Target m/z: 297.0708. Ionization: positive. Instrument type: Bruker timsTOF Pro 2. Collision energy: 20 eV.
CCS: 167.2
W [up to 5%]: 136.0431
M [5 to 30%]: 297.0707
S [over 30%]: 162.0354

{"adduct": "[M+H]+", "formula": "C13H13FN2O3S", "rdbe": "8", "smiles": "CS(=O)(=O)C1CN(C(=O)c2cc3c(F)cccc3[nH]2)C1"}
